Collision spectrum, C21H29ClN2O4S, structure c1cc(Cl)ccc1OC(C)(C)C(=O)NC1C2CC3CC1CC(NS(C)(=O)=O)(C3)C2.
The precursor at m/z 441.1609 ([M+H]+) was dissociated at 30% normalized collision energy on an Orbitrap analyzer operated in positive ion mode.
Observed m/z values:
Peak m/z	Int.
169.0412	3
228.1054	7
243.1160	2
285.1634	100
313.1582	12
314.1656	2
